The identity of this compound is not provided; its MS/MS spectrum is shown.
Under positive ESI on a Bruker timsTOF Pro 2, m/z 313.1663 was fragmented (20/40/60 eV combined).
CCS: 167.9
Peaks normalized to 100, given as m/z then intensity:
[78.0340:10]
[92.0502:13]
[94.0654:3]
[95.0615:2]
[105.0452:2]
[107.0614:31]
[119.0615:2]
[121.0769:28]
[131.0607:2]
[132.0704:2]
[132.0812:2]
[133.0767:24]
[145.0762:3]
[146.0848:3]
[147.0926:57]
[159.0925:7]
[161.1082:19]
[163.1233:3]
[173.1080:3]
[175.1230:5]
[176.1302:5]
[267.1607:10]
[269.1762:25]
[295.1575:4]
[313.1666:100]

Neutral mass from [M+H]+: 313.1663 - 1.0073 = 312.1590 Da.
My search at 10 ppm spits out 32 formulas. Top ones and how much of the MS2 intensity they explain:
C17H20N4O2 +1.3 ppm, 99%
C14H21FN4O3 -2.4 ppm, 91%
C15H25N2O3P -4.0 ppm, 87%
C10H17FN10O +6.2 ppm, 87%
The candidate C17H20N4O2 wins on explained fragment intensity; error +1.3 ppm, RDBE 10.
Key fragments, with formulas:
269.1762 C16H21N4+, loss of carbon dioxide (CO2)
267.1607 C16H19N4+, loss of formic acid (or H2O + CO) (CH2O2)
161.1082 C10H13N2+, loss of C7H8N2O2
147.0926 C9H11N2+, loss of C8H10N2O2
133.0767 C8H9N2+, loss of C9H12N2O2
121.0769 C7H9N2+, loss of C10H12N2O2
107.0614 C6H7N2+, loss of C11H14N2O2
92.0502 C6H6N+, loss of C11H15N3O2
78.0340 C5H4N+, loss of C12H17N3O2
All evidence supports C17H20N4O2 with the connectivity Cc1cccc(NCC2CCN(c3cccc(C(=O)O)n3)C2)n1.
